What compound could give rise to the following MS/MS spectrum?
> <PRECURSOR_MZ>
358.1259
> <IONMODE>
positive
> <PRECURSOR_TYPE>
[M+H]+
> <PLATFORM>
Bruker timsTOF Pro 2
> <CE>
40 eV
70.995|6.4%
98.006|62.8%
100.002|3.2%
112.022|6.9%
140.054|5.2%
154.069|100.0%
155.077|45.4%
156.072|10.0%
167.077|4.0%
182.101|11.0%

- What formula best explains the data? C15H23N3O3S2
- Enter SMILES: CC(C)c1noc(C(C)S(=O)(=O)Cc2csc(C(C)(C)C)n2)n1
